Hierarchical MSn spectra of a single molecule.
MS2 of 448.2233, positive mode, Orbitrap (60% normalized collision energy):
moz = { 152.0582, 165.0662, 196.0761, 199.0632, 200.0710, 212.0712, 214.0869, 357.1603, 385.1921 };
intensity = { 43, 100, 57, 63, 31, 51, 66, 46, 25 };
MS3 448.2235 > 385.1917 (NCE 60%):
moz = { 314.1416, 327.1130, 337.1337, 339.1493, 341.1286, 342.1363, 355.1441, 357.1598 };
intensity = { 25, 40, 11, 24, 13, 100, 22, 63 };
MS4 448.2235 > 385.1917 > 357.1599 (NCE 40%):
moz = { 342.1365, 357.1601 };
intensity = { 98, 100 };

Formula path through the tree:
C26H30N3O4+ -(CH5NO2)-> C25H25N2O2+ -(C2H4)-> C23H21N2O2+
- Precursor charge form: [M+H]+
- So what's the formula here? C26H29N3O4
- Compound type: Benzopyrans / 1-benzopyrans
- Predicted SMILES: C123CCCN1C(=O)C1(CC4(O)C(=Nc5c4ccc4c5C=CC(C)(C)O4)C(C)(C)C1C2)NC3=O
- Proper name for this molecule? Taichunamide H
